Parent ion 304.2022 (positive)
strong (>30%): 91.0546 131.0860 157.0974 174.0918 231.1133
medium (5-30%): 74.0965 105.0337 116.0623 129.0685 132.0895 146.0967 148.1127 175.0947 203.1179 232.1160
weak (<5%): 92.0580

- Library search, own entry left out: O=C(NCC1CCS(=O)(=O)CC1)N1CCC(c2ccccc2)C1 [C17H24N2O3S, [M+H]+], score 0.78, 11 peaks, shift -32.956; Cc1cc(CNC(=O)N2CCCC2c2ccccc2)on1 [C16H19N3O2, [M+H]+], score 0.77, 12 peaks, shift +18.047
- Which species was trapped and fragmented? [M+H]+
- Candidate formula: C17H25N3O2
- Please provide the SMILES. CCN(CC)C(=O)CNC(=O)N1CCC(c2ccccc2)C1
- MS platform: Bruker timsTOF Pro 2
- CE: stepped 20/40/60 eV
- Collision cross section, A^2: 179.8
